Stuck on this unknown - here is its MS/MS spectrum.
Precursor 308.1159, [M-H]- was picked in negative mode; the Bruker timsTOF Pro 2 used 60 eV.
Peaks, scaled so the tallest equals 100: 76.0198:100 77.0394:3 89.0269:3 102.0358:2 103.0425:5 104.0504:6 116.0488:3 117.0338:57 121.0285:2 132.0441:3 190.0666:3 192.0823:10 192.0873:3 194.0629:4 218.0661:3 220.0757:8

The [M-H]- assignment implies a neutral mass of 308.1159 + 1.0073 = 309.1232 Da.
Accurate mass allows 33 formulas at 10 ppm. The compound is C16H15N5O2 (+1.9 ppm, 12 rings plus double bonds).
What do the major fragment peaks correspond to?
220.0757 C15H10NO-, loss of CH4N4O
192.0823 C14H10N-, loss of C2H4N4O2
117.0338 C8H5O-, loss of C8H9N5O
104.0504 C7H6N-, loss of C9H8N4O2
103.0425 C7H5N-, loss of C9H9N4O2
The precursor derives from 2-methoxy-2-phenyl-N-[4-(1H-1,2,3,4-tetrazol-5-yl)phenyl]acetamide (C16H15N5O2), SMILES COC(C(=O)Nc1ccc(-c2nnn[nH]2)cc1)c1ccccc1.
A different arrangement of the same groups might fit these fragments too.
